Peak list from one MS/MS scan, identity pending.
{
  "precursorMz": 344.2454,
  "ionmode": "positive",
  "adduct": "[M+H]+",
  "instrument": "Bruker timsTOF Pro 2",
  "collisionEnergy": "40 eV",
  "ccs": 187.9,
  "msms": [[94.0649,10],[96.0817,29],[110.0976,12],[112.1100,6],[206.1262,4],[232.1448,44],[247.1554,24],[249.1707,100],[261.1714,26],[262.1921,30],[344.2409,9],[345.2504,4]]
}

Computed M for [M+H]+: 344.2454 - 1.0073 = 343.2381
10 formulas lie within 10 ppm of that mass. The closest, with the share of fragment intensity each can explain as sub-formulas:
C17H34N3O2P -2.2 ppm, 70%
C19H29N5O +2.7 ppm, 95%
C18H34ClN3O -2.7 ppm, 70%
C19H37NS2 +4.0 ppm, 70%
C18H33NO5 +6.6 ppm, 70%
In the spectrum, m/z 232.1448 is attributed to C13H18N3O+ from C19H29N5O, which C19H37NS2 cannot reproduce.
Of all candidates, C19H29N5O explains the product ions best (+2.7 ppm, RDBE 8).
The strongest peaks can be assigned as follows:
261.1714 C14H21N4O+, loss of C5H9N
249.1707 C13H21N4O+, loss of C6H9N
247.1554 C13H19N4O+, loss of C6H11N
232.1448 C13H18N3O+, loss of C6H12N2
110.0976 C7H12N+, loss of C12H18N4O
96.0817 C6H10N+, loss of C13H20N4O
94.0649 C6H8N+, loss of C13H22N4O
Verdict: c1cc(N2CCOCC2)nc(C2CCN(CC34CNCC3C4)CC2)n1 (formula C19H29N5O).
Stereo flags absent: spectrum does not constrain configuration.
